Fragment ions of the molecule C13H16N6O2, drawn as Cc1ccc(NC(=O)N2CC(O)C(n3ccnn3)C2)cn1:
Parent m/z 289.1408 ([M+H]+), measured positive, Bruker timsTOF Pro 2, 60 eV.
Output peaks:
80.050 6 C5H6N+
91.029 3 C5H3N2+
92.050 5 C6H6N+
107.061 5 C6H7N2+
119.024 8 C6H3N2O+
134.048 3 C5H4N5+
135.056 100 C7H7N2O+
